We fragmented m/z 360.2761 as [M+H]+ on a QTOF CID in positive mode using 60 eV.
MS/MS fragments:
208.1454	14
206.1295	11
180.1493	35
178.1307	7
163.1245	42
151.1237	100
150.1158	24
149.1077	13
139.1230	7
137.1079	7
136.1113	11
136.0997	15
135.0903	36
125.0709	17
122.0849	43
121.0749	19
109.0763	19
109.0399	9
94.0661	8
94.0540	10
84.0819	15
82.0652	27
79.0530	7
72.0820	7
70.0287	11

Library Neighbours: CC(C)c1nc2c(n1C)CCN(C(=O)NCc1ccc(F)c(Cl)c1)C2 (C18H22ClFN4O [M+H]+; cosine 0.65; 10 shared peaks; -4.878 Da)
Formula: C20H33N5O
Diagnostic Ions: 84.0819 = tetrahydropyridinium (piperidine type)
Smiles: C=C(C)CN1CCC(NC(=O)N2CCc3c(nc(C(C)C)n3C)C2)CC1
